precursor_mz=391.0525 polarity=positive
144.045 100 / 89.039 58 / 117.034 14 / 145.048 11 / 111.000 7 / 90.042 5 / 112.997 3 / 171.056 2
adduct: [M+H]+
formula: C18H15ClN2O4S
fragments: 144.045 C9H6NO+, 111.000 C6H4Cl+
groups: amide; sulfone; benzene ring; pyridine; aryl chloride
smiles: O=C(NCCS(=O)(=O)c1ccc(Cl)cc1)c1cc2ccccc2c(=O)[nH]1
instrument: Bruker timsTOF Pro 2
collision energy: 60 eV
ccs: 192.7
